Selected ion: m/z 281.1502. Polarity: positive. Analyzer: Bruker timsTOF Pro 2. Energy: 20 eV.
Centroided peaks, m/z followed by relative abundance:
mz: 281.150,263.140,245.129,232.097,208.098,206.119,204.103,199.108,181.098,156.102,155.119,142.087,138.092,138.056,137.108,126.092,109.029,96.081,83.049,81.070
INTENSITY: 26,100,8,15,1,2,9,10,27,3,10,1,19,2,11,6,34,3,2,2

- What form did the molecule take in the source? [M+H]+
- What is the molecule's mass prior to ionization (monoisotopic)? 280.1423
- PRECURSOR_FORMULA: C14H21N2O4+
- Identify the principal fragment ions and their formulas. 263.140 C14H19N2O3+, 232.097 C13H14NO3+, 199.108 C9H15N2O3+, 181.098 C9H13N2O2+, 155.119 C8H15N2O+, 138.092 C8H12NO+, 137.108 C8H13N2+, 109.029 C6H5O2+
- formula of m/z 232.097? C13H14NO3+
- Precursor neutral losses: H2O (water) to 263.140
- Assigned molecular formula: C14H20N2O4
- Rings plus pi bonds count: 6
- Which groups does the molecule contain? amide, alcohol, piperidine, furan
- Candidate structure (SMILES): CNC(=O)CC1(O)CCCN(C(=O)c2occc2C)C1
